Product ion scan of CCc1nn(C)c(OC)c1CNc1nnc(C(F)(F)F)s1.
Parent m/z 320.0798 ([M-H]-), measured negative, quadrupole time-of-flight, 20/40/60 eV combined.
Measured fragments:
109.0024 ... 21%
138.9712 ... 37%
166.9773 ... 94%
177.0786 ... 4%
182.0009 ... 5% "C4H3F3N3S-"
193.1086 ... 3%
305.0567 ... 3% "C10H10F3N5OS-"
320.0805 ... 100% "C11H13F3N5OS-"
CCS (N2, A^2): 170.7
